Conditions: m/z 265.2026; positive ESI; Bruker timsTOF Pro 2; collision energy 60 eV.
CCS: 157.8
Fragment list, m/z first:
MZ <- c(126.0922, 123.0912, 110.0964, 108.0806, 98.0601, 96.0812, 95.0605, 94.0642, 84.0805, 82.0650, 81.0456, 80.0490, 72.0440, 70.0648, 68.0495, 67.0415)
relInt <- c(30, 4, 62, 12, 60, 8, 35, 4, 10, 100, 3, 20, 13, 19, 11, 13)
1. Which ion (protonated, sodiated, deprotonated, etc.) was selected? [M+H]+
2. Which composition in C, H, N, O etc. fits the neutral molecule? C14H24N4O
3. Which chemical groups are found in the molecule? amide; tertiary amine; pyrrolidine; imidazole
4. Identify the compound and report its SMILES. Cc1nccn1CCCN1CCCC1C(=O)N(C)C
